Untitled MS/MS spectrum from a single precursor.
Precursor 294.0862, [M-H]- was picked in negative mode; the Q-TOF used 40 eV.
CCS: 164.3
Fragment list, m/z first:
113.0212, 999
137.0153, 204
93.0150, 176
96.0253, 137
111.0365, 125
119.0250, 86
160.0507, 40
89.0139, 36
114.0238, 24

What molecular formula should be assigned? C14H12F3N3O
Structure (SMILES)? CN(Cc1ccc(F)c(F)c1)C(=O)Nc1ccncc1F
